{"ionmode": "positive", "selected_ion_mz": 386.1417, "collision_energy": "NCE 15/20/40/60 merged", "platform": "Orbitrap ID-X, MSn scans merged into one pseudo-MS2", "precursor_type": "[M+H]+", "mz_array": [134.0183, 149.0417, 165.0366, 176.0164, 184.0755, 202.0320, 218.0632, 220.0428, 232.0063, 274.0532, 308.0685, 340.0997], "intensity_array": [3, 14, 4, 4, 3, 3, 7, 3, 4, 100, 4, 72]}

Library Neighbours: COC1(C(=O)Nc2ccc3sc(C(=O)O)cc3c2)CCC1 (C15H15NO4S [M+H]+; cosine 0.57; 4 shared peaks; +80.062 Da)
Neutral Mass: 385.1348
Formula: C21H23NO4S
Smiles: c1(N2C(=O)C3C4C=CC(C4)C3C2=O)sc2c(c1C(=O)OCC)CCC(C)C2
